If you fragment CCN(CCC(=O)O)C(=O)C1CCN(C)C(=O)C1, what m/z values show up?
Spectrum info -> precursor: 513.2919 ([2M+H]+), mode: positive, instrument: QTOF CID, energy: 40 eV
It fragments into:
major: 257.150 [C12H21N2O4+],239.140 [C12H19N2O3+],140.071 [C7H10NO2+]. moderate: 197.129 [C10H17N2O2+],167.118 [C9H15N2O+].
CCS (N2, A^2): 211.8
